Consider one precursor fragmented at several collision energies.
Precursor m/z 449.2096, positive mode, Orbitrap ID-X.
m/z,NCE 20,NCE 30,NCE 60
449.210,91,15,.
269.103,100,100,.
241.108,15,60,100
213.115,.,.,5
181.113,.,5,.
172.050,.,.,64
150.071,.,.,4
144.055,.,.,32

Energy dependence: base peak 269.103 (C14H13N4O2+) at low CE -> 241.108 (C13H13N4O+) at high CE.
1. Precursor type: [M+H]+
2. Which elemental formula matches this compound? C24H25FN6O2
3. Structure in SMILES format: CC(C)c1nnc2c(=O)n(CC(=O)N3CCN(c4ccc(F)cc4)CC3)c3ccccc3n12
